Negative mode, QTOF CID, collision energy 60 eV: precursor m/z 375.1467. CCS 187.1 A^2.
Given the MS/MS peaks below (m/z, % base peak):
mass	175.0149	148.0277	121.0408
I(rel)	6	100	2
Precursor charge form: [M-H]-
Formulas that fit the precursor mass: C15H25ClF4N2O2 (-0.2 ppm), C21H20N4O3 (+1.2 ppm), C17H26ClFN2O4 (-6.7 ppm), C11H21ClF4N8 (+6.9 ppm); 102 CHNOPSFCl formulas within 10 ppm
Molecular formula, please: C21H20N4O3
Which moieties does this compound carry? amide; benzene ring; pyrazole
Structural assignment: CC(C)c1c(C(=O)Nc2ccc3oc(=O)[nH]c3c2)cnn1Cc1ccccc1
